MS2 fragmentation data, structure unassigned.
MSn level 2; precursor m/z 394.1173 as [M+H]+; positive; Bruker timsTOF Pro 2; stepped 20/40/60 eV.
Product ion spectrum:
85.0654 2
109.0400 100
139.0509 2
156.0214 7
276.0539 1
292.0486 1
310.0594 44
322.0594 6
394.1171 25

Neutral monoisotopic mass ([M+H]+): 394.1173 - 1.0073 = 393.1100 Da
Taking C18H20ClN3O5 from the 147 candidates at 10 ppm (+2.2 ppm error, RDBE 10).
Consistent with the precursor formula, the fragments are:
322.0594 C14H13ClN3O4+, loss of C4H8O
310.0594 C13H13ClN3O4+, loss of C5H8O
156.0214 C7H7ClNO+, loss of C11H14N2O4
109.0400 C5H5N2O+, loss of C13H16ClNO4
Correct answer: Cc1cc(C(=O)Nc2ccc(OCC(=O)O)c(Cl)c2)n(C2CCOCC2)n1 with formula C18H20ClN3O5
